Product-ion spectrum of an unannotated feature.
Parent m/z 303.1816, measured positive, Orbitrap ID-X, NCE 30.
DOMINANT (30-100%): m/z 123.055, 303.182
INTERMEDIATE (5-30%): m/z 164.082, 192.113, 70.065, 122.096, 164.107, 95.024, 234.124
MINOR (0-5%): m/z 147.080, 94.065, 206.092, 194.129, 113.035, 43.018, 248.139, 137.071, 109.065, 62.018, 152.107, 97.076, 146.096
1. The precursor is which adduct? [M+H]+
2. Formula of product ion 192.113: C10H14N3O+
3. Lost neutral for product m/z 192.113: C6H9NO
4. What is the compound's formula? C16H22N4O2
5. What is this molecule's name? 5-ETHYL-4-[1-(1-ETHYL-1H-PYRAZOLE-5-CARBONYL)PYRROLIDIN-2-YL]-3-METHYL-1,2-OXAZOLE
6. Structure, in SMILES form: CCc1onc(C)c1C1CCCN1C(=O)c1ccnn1CC
